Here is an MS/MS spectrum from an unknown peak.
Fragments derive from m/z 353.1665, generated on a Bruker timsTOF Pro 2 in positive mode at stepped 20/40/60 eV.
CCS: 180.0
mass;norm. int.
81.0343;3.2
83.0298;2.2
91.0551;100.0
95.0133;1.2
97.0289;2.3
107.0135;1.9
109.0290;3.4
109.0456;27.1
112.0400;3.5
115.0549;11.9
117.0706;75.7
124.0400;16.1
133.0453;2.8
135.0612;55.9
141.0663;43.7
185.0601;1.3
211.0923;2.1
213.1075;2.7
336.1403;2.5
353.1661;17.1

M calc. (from [M+H]+): 353.1665 - 1.0073 = 352.1592 Da
Mass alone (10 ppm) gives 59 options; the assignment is C21H21FN2O2, error +1.5 ppm, RDBE 12.
Proposed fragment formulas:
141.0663 C6H9N2O2+, loss of C15H13F
135.0612 C9H8F+, loss of C12H14N2O2
124.0400 C6H6NO2+, loss of C15H16FN
112.0400 C5H6NO2+, loss of C16H16FN
109.0456 C7H6F+, loss of C14H16N2O2; fluorobenzyl
109.0290 C6H5O2+, loss of C15H17FN2
Product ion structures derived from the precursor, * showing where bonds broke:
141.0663 *NC(=O)c1coc(CN)c1
135.0612 *C(*)CCc1cccc(F)c1
124.0400 *C(=O)c1coc(CN)c1
112.0400 *NC(=O)c1coc(*)c1
Pretty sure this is 5-(aminomethyl)-N-[3-(3-fluorophenyl)-1-phenylpropyl]furan-3-carboxamide, C21H21FN2O2, SMILES NCc1cc(C(=O)NC(CCc2cccc(F)c2)c2ccccc2)co1.
